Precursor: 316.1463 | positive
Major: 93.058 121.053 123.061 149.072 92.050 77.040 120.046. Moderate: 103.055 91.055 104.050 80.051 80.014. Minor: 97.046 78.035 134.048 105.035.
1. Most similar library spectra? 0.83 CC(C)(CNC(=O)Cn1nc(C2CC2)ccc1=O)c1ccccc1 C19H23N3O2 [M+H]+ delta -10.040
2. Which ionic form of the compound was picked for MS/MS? [M+H]+
3. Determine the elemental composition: C17H18FN3O2
4. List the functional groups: amide; benzene ring; aryl fluoride
5. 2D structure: Cc1ccc(CNC(=O)Cn2nc(C3CC3)ccc2=O)cc1F
6. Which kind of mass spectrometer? Bruker timsTOF Pro 2
7. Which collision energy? 60 eV
8. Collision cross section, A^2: 178.7
